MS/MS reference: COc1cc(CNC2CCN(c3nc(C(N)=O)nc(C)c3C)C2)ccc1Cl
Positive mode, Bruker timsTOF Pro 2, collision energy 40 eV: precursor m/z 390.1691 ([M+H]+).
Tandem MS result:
msms <- data.frame(mz = c(125.0163, 155.0267, 174.1033, 189.1146, 191.0933, 207.1148, 219.1251, 390.1701),
  intensity = c(3, 100, 7, 4, 4, 3, 6, 5),
  ann = c("C7H6Cl+", "C8H8ClO+", "C10H12N3+", NA, "C9H11N4O+", NA, NA, "C19H25ClN5O2+"))
